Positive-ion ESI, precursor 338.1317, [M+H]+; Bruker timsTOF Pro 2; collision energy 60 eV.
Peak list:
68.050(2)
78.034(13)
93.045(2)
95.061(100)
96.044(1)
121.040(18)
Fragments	121.040 C6H5N2O+; 95.061 C5H7N2+; 78.034 C5H4N+
Formula	C16H17F2N3O3
Smiles	COc1ccc(CCNC(=O)Nc2ccncc2)cc1OC(F)F
